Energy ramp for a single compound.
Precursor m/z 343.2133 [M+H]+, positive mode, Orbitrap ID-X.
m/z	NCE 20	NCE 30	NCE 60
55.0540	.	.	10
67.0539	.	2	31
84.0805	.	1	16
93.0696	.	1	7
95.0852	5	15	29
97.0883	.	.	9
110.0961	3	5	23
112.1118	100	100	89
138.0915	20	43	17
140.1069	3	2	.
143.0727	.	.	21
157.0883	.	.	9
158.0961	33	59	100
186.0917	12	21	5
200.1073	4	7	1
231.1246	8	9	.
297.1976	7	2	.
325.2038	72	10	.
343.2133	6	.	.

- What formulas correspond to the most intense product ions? 325.2038 C19H25N4O+, 138.0915 C8H12NO+, 112.1118 C7H14N+, 110.0961 C7H12N+, 95.0852 C7H11+, 84.0805 C5H10N+, 67.0539 C5H7+
- Molecular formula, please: C19H26N4O2
- Report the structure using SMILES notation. c1cc(C)ccc1-n1nnc(CC(=O)N2CCCC2C(C)(C)O)c1C
